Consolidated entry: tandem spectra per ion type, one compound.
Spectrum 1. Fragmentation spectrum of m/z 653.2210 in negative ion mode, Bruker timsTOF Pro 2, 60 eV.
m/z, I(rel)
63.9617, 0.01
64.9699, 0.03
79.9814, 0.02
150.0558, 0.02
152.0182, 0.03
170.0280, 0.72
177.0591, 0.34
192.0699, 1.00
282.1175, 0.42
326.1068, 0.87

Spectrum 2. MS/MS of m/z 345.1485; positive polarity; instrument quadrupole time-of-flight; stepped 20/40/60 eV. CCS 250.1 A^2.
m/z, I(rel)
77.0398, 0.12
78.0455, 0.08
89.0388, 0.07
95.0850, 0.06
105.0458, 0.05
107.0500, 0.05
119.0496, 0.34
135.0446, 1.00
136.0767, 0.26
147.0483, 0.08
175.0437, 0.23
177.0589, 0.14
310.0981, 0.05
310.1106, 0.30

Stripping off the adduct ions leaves 327.1141 from 653.2210 as [2M-H]-, 327.1147 from 345.1485 as [M+NH4]+.
Identify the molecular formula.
C15H21NO5S
Top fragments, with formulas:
from the [2M-H]- precursor, 326.1068 C15H20NO5S-, 282.1175 C14H20NO3S-, 192.0699 C7H14NO3S-, 177.0591 C7H13O3S-, 170.0280 C7H8NO2S-
Connectivity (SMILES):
O=C(O)c1cccc(CNS(=O)(=O)CCC2CCOCC2)c1
